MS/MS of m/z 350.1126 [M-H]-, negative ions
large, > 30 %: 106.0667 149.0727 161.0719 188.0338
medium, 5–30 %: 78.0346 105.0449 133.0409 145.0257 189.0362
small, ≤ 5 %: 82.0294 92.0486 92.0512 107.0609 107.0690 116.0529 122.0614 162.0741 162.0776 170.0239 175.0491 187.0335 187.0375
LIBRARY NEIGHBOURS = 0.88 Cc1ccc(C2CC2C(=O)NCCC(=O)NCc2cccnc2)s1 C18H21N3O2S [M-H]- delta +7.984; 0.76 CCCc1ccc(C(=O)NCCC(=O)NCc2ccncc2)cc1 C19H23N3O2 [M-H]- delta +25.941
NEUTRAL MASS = 351.1195
CANDIDATE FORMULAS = C17H16F3N3O2 (+1.2 ppm), C13H26N3O2PS2 (-1.5 ppm), C15H13N9O2 (+1.9 ppm), C12H23ClN5O3P (-8.1 ppm); 78 CHNOPSFCl formulas within 10 ppm
FORMULA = C17H16F3N3O2
FRAGMENTS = 188.0338 C8H5F3NO-; 161.0719 C9H9N2O-; 145.0257 C7H4F3-; 133.0409 C7H5N2O-; 106.0667 C7H8N-; 105.0449 C6H5N2-; 92.0486 C6H6N-; 78.0346 C5H4N-
RDBE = 10
SMILES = O=C(CCNC(=O)c1ccc(C(F)(F)F)cc1)NCc1cccnc1
INSTRUMENT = Bruker timsTOF Pro 2
COLLISION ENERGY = 40 eV
CCS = 178.7
